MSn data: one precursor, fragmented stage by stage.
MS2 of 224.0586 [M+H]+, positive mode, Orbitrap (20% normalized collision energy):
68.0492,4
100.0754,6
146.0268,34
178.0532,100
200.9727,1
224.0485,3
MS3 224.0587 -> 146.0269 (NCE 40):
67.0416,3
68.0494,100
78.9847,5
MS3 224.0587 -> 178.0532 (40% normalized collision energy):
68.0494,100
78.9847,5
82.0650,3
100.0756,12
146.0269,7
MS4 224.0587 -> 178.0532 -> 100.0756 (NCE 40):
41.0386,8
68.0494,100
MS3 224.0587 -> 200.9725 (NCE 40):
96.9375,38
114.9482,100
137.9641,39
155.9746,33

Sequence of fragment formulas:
C7H14NO5S+ -(C2H6O3)-> C5H8NO2S+
C7H14NO5S+ -(CH2O2)-> C6H12NO3S+ -(CH2O2S)-> C5H10NO+
C7H14NO5S+ -(CH11)-> C6H3NO5S+
- Neutral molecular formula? C7H13NO5S
- Annotated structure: COC1CC(C(=O)O)N(S(C)(=O)=O)C1
